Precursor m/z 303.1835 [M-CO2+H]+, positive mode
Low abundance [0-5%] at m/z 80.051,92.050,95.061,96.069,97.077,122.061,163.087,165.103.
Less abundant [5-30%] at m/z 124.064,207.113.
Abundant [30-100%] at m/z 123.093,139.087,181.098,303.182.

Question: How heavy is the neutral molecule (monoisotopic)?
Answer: 346.1675
Question: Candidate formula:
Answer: C14H26N4O4S
Question: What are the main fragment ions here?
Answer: 207.113 C11H15N2O2+; 181.098 C9H13N2O2+; 139.087 C7H11N2O+; 124.064 C6H8N2O+; 123.093 C7H11N2+
Question: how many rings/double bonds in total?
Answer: 4
Question: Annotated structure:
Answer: CCS(=O)(=O)NC1CCN(C(=O)NC2CCCCNC2=O)CC1
Question: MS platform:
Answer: Bruker timsTOF Pro 2
Question: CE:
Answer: 20/40/60 eV combined
Question: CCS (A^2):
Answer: 167.1
